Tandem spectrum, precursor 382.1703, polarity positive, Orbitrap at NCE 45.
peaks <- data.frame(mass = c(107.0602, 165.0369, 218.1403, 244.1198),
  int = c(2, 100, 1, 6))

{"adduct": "[M+H]+", "formula": "C20H23N5OS", "precursor_ion": "C20H24N5OS+", "groups": "amide; pyridine; piperazine; thiophene", "smiles": "Cc1cccc2nnc(N3CCN(C(=O)c4cc5c(s4)CCCC5)CC3)n12", "name": "1-{5-METHYL-[1,2,4]TRIAZOLO[4,3-A]PYRIDIN-3-YL}-4-(4,5,6,7-TETRAHYDRO-1-BENZOTHIOPHENE-2-CARBONYL)PIPERAZINE"}
